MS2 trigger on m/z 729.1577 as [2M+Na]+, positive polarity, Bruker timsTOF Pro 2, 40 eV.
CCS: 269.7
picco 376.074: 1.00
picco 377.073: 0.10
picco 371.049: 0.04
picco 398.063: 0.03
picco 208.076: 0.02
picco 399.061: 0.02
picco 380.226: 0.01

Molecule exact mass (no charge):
353.0846
Identify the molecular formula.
C15H16FN3O4S
Detected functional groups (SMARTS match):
carboxylic acid, sulfonamide, benzene ring, piperidine, pyrazole, aryl fluoride
What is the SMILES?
O=C(O)C1CCCCN1S(=O)(=O)c1cnn(-c2ccccc2F)c1
